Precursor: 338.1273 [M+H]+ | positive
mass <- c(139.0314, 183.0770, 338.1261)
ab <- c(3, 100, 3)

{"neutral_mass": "337.1193", "candidate_formulas": "C16H20ClN3O3 (+2.1 ppm), C10H22ClF2N3O5 (-4.7 ppm), C11H17F6N3O2 (-7.3 ppm), C10H19N5O8 (-9.9 ppm); 62 CHNOPSFCl formulas within 10 ppm", "formula": "C16H20ClN3O3", "fragments": "183.0770 C8H11N2O3+, 139.0314 C8H8Cl+", "smiles": "COCCn1cc(CNC(C)c2ccccc2Cl)c(=O)[nH]c1=O", "instrument": "Bruker timsTOF Pro 2", "collision_energy": "20 eV", "ccs": "177.4"}
